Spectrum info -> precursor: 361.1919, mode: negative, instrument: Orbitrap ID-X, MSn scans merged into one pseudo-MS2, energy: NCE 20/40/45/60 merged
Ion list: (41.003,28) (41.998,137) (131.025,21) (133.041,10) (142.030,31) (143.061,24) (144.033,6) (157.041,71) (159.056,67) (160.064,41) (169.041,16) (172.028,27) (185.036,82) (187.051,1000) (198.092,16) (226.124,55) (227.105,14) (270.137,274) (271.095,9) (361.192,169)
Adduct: [M-H]-
Formula: C23H26N2O2
Groups: amide; lactam; benzene ring
Smiles: O=C(Nc1ccc2c(c1)CCC(=O)N2Cc1ccccc1)C1CCCCC1
